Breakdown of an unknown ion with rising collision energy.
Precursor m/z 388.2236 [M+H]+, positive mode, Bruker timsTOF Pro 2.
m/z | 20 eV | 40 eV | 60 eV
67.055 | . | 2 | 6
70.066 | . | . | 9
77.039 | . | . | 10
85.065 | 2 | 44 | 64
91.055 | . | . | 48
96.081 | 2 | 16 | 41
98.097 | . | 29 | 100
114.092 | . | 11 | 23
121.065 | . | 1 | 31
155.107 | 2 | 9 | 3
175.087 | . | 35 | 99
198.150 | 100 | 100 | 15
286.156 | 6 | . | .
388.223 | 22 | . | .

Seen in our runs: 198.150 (C11H20NO2+) tops the low-energy scan, 98.097 (C6H12N+) tops the high-energy scan.
1. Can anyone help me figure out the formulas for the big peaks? 198.150 C11H20NO2+, 175.087 C10H11N2O+, 121.065 C8H9O+, 114.092 C6H12NO+, 98.097 C6H12N+, 96.081 C6H10N+, 91.055 C7H7+, 85.065 C5H9O+
2. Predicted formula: C21H29N3O4
3. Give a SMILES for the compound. COc1cc(-c2noc(CN3CCC(OCC4CCCO4)CC3)n2)ccc1C
